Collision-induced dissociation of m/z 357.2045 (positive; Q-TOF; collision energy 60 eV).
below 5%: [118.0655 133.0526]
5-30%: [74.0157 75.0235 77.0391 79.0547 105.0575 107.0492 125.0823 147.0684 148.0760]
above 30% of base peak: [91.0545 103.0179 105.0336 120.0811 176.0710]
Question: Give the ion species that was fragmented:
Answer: [M+H]+
Question: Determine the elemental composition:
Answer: C18H24N6O2
Question: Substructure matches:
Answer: amide; aniline nitrogen; benzene ring; piperidine
Question: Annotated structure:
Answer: CN(C)C(=O)c1ccc(C(=O)N2CCC(c3nc(N)n(C)n3)CC2)cc1
Question: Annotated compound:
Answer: 4-[4-(5-imino-1-methyl-2,5-dihydro-1H-1,2,4-triazol-3-yl)piperidine-1-carbonyl]-N,N-dimethylbenzamide
